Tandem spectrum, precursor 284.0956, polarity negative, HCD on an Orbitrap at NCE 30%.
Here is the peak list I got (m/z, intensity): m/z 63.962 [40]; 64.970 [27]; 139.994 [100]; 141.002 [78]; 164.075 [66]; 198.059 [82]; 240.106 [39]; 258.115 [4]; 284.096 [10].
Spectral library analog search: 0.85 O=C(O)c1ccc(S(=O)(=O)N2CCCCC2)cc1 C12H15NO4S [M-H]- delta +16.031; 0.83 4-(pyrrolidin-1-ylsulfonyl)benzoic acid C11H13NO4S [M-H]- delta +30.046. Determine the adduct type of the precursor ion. [M-H]-. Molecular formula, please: C13H19NO4S. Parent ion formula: C13H18NO4S-. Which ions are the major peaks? 240.106 C12H18NO2S-; 198.059 C9H12NO2S-; 164.075 C6H14NO2S-; 141.002 C6H5O2S-; 139.994 C6H4O2S-; 64.970 HO2S-; 63.962 O2S-. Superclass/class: Benzene and substituted derivatives / Benzenesulfonamides. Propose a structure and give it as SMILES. CCCN(CCC)S(=O)(=O)c1ccc(C(=O)O)cc1. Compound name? probenecid.
